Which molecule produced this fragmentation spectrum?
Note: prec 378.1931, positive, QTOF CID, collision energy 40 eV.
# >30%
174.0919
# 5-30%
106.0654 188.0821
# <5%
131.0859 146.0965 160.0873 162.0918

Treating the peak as [M+H]+ leaves a neutral of 378.1931 - 1.0073 = 377.1858 Da.
Of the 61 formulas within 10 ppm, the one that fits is C21H23N5O2 (+1.7 ppm, RDBE 13).
Annotated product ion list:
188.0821 C10H10N3O+, loss of C11H14N2O
174.0919 C11H12NO+, loss of C10H12N4O
162.0918 C10H12NO+, loss of C11H12N4O
131.0859 C10H11+, loss of C11H13N5O2
106.0654 C7H8N+, loss of C14H16N4O2
Pretty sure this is Cc1nc2c(cc1C(=O)NCc1ccc(N3CCCC3=O)cc1)c(C)nn2C - formula checks out as C21H23N5O2.
